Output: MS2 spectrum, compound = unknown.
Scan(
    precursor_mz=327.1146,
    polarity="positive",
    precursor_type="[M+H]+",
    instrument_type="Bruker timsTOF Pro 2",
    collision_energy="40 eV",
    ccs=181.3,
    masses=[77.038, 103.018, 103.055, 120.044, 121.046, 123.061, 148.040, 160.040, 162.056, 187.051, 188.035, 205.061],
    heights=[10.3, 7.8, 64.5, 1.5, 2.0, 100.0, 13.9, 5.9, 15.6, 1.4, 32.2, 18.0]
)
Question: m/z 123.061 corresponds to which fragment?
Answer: C8H8F+
Question: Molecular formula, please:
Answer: C18H15FN2O3
Question: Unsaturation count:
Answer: 12
Question: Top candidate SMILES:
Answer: CC(NC(=O)c1ccc2c(c1)C(=O)N(C)C2=O)c1cccc(F)c1
